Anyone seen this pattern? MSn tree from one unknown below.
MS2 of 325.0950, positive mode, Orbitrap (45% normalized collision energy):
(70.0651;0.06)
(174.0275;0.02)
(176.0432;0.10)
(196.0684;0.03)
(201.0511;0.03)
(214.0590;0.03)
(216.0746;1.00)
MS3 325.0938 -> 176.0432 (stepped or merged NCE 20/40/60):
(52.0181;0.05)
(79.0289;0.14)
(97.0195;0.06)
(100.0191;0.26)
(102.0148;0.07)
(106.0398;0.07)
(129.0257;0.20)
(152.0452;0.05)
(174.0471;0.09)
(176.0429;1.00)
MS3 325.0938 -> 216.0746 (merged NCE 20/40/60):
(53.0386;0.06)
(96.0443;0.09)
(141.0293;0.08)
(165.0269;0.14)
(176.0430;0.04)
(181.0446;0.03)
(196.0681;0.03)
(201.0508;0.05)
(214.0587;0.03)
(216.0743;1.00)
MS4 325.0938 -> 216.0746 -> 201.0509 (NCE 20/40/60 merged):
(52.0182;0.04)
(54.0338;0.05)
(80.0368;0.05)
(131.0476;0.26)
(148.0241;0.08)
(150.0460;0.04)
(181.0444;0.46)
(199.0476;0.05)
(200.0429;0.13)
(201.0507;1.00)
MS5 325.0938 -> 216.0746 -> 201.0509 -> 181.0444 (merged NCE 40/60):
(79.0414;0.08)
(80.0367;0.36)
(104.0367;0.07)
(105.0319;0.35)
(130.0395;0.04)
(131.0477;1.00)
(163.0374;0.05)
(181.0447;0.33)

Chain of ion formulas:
C11H16F3N4O2S+ -(C5H11NO2S)-> C6H5F3N3+
C11H16F3N4O2S+ -(C2H7NO2S)-> C9H9F3N3+ -(CH3)-> C8H6F3N3+ -(FH)-> C8H5F2N3+
Ion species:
[M+H]+
Top-ranked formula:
C11H15F3N4O2S
SMILES:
CN(C1CCN(c2nccc(C(F)(F)F)n2)C1)S(C)(=O)=O
Annotated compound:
N-methyl-N-{1-[4-(trifluoromethyl)pyrimidin-2-yl]pyrrolidin-3-yl}methanesulfonamide
